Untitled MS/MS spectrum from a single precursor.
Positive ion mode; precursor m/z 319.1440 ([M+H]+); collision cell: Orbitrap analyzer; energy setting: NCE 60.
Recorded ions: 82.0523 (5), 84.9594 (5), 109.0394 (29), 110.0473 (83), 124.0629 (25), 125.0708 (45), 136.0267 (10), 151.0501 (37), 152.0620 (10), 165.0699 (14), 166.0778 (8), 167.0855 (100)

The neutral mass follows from [M+H]+ as 319.1440 - 1.0073 = 318.1367 Da.
5 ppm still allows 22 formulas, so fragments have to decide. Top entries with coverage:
C20H18N2O2 -0.3 ppm, 99%
C10H16F2N8O2 +0.9 ppm, 99%
C17H19FN2O3 -3.9 ppm, 99%
Tied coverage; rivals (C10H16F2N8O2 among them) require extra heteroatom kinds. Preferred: C20H18N2O2, -0.3 ppm, RDBE 13.
Breaking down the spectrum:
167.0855 C13H11+, loss of C7H8N2O2
165.0699 C13H9+, loss of C7H10N2O2
151.0501 C7H7N2O2+, loss of C13H12
125.0708 C6H9N2O+, loss of C14H10O
124.0629 C6H8N2O+, loss of C14H11O
110.0473 C5H6N2O+, loss of C15H13O
109.0394 C5H5N2O+, loss of C15H14O
The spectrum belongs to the C20H18N2O2 compound c1(OC)ccc(NC(=O)C(c2ccccc2)c2ccccc2)cn1.
Isomers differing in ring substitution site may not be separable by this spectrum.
